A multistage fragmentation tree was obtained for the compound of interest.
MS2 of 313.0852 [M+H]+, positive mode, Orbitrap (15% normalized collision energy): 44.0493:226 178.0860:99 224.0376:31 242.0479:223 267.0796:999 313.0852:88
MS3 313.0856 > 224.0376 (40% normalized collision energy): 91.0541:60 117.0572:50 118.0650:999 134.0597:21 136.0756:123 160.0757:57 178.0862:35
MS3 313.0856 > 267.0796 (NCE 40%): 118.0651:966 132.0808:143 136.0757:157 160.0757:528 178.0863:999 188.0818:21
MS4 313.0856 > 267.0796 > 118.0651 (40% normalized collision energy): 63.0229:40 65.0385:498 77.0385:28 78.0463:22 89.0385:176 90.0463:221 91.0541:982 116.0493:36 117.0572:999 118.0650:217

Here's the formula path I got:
C13H17N2O5S+ -(C3H7NO2)-> C10H10NO3S+
C13H17N2O5S+ -(CH2O2)-> C12H15N2O3S+ -(C4H7NO3S)-> C8H8N+
Assigned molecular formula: C13H16N2O5S
Deduced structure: CC(=O)N1CCc2ccc(S(=O)(=O)N(C)CC(=O)O)cc21
